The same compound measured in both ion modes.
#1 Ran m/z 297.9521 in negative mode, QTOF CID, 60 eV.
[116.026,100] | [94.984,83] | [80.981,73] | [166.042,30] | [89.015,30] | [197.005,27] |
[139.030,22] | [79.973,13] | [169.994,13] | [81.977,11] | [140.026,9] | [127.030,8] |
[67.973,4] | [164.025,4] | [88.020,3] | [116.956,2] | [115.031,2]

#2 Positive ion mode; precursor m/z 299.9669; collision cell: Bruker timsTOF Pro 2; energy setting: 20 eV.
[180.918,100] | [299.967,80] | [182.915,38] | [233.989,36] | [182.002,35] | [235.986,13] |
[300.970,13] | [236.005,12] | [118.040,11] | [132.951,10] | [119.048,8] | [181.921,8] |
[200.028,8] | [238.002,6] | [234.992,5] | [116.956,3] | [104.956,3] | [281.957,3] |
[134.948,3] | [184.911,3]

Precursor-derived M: 298.9594 from 297.9521 as [M-H]-; 298.9596 from 299.9669 as [M+H]+.
{"formula": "C10H6ClN3O2S2", "fragments": "from the [M+H]+ precursor, 281.957 C10H5ClN3OS2+, 182.002 C6H4N3O2S+, 180.918 C4H2ClO2S2+, 118.040 C6H4N3+, 116.956 C4H2ClS+", "smiles": "c1cc(Cl)sc1S(=O)(=O)Nc1cc(C#N)ccn1", "name": "5-chloro-N-(4-cyanopyridin-2-yl)thiophene-2-sulfonamide"}
